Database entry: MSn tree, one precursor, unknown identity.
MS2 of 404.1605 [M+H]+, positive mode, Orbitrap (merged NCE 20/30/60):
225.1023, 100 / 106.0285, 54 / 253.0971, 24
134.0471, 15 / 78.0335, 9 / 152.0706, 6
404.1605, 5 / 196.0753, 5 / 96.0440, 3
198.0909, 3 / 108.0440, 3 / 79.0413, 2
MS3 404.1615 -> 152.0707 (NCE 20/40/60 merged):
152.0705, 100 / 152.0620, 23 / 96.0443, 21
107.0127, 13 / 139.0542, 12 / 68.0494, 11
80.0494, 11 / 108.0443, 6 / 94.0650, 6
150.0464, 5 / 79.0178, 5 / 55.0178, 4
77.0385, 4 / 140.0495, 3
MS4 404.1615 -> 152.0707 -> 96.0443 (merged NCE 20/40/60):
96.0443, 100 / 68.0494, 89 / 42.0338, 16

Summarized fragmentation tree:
C23H22N3O4+ -(C15H12N2O2)-> C8H10NO2+ -(C3H4O)-> C5H6NO+
Question: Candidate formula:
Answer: C23H21N3O4
Question: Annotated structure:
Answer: c1ccc(CC(NC(=O)c2cccnc2)C(=O)Nc2ccc3c(c2)OCCO3)cc1
